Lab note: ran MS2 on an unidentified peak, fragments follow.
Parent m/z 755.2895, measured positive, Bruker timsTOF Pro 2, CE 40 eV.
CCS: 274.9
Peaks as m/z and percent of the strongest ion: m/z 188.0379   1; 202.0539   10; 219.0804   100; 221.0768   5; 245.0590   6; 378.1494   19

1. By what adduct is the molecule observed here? [2M+H]+
2. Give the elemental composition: C18H23N3O4S
3. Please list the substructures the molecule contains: amide, sulfone, urea, benzene ring
4. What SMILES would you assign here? CNC(=O)C1CCS(=O)(=O)C12CN(C(=O)NC1Cc3ccccc3C1)C2
